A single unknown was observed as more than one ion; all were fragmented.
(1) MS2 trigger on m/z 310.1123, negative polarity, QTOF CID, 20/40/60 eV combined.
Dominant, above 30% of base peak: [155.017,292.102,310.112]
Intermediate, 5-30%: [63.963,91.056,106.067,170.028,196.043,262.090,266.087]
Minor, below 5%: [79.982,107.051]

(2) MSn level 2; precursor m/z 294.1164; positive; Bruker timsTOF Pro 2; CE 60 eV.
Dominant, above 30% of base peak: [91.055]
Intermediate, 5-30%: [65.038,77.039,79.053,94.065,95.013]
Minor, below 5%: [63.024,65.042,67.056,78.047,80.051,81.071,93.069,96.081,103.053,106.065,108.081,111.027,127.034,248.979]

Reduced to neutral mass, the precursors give 311.1196 from 310.1123 as [M-H]-, 311.1197 from 294.1164 as [M+H-H2O]+.
{"formula": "C15H21NO4S", "fragments": "from the [M+H-H2O]+ precursor, 94.065 C6H8N+, 91.055 C7H7+, 79.053 C6H7+, 77.039 C6H5+, 65.038 C5H5+", "name": "N-[(1R,3R)-3-hydroxy-7-oxaspiro[3.5]nonan-1-yl]-3-methylbenzene-1-sulfonamide", "smiles": "Cc1cccc(S(=O)(=O)NC2CC(O)C23CCOCC3)c1"}
